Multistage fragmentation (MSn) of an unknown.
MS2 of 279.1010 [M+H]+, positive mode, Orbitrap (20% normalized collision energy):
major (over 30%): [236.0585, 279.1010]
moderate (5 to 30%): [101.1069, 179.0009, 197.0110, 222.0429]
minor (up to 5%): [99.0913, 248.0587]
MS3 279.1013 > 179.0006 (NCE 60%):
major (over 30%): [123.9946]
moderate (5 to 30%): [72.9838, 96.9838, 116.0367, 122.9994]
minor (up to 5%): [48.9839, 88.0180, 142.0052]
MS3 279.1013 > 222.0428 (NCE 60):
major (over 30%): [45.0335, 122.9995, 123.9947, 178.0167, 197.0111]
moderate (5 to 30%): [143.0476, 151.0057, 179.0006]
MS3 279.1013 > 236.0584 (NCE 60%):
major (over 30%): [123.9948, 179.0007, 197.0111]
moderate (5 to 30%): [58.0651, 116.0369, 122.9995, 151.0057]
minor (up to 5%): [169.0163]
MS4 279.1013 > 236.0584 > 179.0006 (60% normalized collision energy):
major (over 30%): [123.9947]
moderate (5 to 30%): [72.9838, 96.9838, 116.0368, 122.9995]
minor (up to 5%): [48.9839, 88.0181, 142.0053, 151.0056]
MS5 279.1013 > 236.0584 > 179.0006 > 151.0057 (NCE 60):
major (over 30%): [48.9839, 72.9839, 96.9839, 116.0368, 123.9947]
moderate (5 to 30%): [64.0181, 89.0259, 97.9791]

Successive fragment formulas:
C13H16ClN4O+ -(C5H12N2)-> C8H4ClN2O+
C13H16ClN4O+ -(C3H7N)-> C10H9ClN3O+
C13H16ClN4O+ -(C2H5N)-> C11H11ClN3O+ -(C3H7N)-> C8H4ClN2O+ -(CO)-> C7H4ClN2+
1. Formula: C13H15ClN4O
2. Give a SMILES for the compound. CN1CCN(C(=O)c2n[nH]c3ccc(Cl)cc23)CC1
